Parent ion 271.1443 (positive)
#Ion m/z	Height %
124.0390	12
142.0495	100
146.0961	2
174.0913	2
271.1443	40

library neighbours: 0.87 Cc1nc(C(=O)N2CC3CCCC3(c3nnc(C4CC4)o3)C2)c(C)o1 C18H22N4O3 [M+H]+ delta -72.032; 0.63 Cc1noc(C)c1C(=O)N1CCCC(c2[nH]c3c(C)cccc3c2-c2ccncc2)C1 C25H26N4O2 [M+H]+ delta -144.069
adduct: [M+H]+
neutral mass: 270.1368
formula: C16H18N2O2
instrument: Orbitrap ID-X
collision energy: 20% (normalized)
